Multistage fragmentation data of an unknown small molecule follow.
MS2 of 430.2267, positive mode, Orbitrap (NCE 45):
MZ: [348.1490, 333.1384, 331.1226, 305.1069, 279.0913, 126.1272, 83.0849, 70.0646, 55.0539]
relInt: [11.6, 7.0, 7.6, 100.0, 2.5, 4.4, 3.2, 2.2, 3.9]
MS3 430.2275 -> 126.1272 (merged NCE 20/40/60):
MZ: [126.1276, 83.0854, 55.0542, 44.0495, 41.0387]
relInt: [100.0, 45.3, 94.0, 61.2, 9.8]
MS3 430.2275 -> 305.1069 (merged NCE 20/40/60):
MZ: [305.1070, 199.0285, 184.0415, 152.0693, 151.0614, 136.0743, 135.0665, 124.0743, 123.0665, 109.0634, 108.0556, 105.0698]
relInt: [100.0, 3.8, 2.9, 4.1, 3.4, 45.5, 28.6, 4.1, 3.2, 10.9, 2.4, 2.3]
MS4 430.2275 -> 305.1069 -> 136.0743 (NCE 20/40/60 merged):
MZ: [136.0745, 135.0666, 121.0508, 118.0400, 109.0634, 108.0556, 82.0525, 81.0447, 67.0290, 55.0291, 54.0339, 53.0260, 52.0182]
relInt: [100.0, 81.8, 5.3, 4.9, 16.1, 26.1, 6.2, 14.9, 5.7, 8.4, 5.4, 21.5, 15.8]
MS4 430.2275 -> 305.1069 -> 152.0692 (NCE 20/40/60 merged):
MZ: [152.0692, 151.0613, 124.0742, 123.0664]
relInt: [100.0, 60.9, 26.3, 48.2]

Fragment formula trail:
C22H32N5O2S+ -(C14H16N4O2S)-> C8H16N+
C22H32N5O2S+ -(C8H15N)-> C14H17N4O2S+ -(C8H9O2S)-> C6H8N4+
What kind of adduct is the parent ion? [M+H]+. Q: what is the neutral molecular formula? C22H31N5O2S. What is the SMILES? Cc1ccc(S(=O)(=O)c2cnc(N3CCN(C4CCCCC4)CC3)nc2N)cc1C. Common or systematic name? 2-(4-CYCLOHEXYLPIPERAZIN-1-YL)-5-(3,4-DIMETHYLBENZENESULFONYL)PYRIMIDIN-4-AMINE.
